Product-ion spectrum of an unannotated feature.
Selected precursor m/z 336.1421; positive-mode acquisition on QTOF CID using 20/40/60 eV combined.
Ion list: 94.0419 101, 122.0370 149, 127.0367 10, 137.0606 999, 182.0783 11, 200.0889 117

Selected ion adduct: [M+H]+
Which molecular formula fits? C18H19F2NO3
Substructures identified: phenol, methoxy, tertiary amine, benzene ring, morpholine, aryl fluoride
SMILES: COc1cc(CN2CCOC(c3ccc(F)cc3F)C2)ccc1O
